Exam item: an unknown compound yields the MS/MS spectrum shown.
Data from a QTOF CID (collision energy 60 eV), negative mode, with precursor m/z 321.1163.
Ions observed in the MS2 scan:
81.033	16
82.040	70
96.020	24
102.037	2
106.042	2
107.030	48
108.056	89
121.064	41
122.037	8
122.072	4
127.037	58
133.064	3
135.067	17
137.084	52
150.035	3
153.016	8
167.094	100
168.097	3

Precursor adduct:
[M-H]-
Suggest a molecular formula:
C15H16F2N4O2
Suggested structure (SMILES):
O=C(Cc1cc(F)ccc1F)NCC1CCOC1c1ncn[nH]1
